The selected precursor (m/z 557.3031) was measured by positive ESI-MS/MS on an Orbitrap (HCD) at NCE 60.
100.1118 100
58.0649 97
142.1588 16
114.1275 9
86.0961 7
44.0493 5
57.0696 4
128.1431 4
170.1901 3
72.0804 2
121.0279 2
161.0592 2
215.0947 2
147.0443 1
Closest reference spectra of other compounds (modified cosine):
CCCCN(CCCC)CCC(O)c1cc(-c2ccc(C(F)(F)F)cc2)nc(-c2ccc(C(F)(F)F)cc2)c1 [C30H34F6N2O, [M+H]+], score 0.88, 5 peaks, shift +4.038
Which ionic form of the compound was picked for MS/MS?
[M+H]+
Neutral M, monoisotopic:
556.2971
Empirical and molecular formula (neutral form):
C31H44N2O5S
Assigned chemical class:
Organooxygen compounds / Carbonyl compounds
Which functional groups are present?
ketone, tertiary amine, aniline nitrogen, sulfonamide, benzene ring, furan
Please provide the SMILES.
CCCCc1oc2ccc(NS(C)(=O)=O)cc2c1C(=O)c1ccc(OCCCN(CCCC)CCCC)cc1
Name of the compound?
Dronedarone
